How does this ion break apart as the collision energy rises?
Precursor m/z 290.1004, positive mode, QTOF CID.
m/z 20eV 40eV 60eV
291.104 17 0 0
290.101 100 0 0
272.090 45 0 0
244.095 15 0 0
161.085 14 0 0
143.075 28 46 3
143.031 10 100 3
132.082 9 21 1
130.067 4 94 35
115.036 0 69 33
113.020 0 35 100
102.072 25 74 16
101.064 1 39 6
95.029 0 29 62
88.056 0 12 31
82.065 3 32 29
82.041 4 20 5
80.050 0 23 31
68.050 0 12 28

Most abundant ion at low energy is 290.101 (C13H15F3NO3+); at high energy it is 113.020 (C6H3F2+).
ADDUCT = [M+H]+
FORMULA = C13H14F3NO3
SMILES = O=C(COc1ccc(F)cc1F)N1CC(F)CC1CO
